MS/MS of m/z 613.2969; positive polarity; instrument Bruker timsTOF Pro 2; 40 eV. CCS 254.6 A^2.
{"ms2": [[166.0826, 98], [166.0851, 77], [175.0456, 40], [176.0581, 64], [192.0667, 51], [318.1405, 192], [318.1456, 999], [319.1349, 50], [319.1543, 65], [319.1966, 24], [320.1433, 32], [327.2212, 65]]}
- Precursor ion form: [2M+Na]+
- Neutral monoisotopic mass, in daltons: 295.1532
- Provide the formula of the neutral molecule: C14H21N3O4
- Index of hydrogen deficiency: 6
- SMILES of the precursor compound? CC(C)c1cc(NC(=O)NC2CCC(C(=O)O)CC2)no1
- Name: 4-({[5-(propan-2-yl)-1,2-oxazol-3-yl]carbamoyl}amino)cyclohexane-1-carboxylic acid
